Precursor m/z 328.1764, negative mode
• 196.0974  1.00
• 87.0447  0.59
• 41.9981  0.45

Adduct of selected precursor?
[M-H]-
What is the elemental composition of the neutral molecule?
C16H27NO6
Proposed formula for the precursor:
C16H26NO6-
Give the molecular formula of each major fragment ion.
196.0974 C10H14NO3-, 87.0447 C4H7O2-, 41.9981 CNO-
Equivalents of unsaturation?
4
Assign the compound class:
Organic acids and derivatives > Carboxylic acids and derivatives > Amino acids, peptides, and analogues
Notes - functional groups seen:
carboxylic acid, ester, carbamate
Structure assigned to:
Gabapentin enacarbil
Report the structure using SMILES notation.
CC(OC(=O)NCC1(CC(=O)O)CCCCC1)OC(=O)C(C)C
Instrument:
Orbitrap ID-X
Energy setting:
20% (normalized)
